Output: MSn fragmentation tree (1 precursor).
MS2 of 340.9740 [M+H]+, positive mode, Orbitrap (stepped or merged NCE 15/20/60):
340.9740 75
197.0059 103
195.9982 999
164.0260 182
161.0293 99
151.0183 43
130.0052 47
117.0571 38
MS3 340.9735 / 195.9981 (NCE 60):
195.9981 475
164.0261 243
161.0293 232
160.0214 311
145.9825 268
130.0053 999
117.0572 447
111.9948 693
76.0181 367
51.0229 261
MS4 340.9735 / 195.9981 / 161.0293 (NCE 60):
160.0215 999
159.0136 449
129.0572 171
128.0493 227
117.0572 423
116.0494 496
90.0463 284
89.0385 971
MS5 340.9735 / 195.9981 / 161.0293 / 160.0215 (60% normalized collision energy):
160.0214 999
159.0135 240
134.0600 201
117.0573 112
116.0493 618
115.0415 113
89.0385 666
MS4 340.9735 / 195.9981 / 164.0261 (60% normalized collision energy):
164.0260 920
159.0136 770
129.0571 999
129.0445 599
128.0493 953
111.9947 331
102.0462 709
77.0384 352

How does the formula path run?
C14H11Cl2N2S2+, minus C5H4ClNS gives C9H7ClNS+, minus Cl gives C9H7NS+, minus H gives C9H6NS+
C14H11Cl2N2S2+, minus C5H4ClNS gives C9H7ClNS+, minus S gives C9H7ClN+
- Elemental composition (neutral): C14H10Cl2N2S2
- Propose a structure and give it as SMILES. S(CC#CCSc1ccc(Cl)cn1)c1ccc(Cl)cn1
